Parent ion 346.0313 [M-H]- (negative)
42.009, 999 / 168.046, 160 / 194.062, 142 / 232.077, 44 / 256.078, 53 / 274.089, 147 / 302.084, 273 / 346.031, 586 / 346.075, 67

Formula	C14H14BrN5O
Smiles	Cc1cc(-c2ccc(CNc3nnnn3C)o2)ccc1Br
Instrument	Orbitrap ID-X
Collision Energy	NCE 15%
